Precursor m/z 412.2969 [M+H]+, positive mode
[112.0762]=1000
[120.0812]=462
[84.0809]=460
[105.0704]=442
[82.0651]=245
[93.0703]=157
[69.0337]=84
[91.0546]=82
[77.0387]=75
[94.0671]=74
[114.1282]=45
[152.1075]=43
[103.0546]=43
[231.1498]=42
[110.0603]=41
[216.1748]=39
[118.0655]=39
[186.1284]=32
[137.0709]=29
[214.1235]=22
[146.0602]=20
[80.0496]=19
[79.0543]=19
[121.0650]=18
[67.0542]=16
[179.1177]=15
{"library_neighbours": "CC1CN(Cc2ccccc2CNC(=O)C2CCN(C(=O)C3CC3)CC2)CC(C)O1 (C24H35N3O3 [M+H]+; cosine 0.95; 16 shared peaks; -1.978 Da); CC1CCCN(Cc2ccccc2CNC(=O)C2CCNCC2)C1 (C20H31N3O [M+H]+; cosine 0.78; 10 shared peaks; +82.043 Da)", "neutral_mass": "411.2886", "formula": "C25H37N3O2", "precursor_ion": "C25H38N3O2+", "smiles": "CC1CC(C)CN(Cc2ccccc2CNC(=O)C2CCN(C(=O)C3CC3)CC2)C1", "name": "1-cyclopropanecarbonyl-N-({2-[(3,5-dimethylpiperidin-1-yl)methyl]phenyl}methyl)piperidine-4-carboxamide", "instrument": "Bruker timsTOF Pro 2", "collision_energy": "60 eV", "ccs": "200.7"}
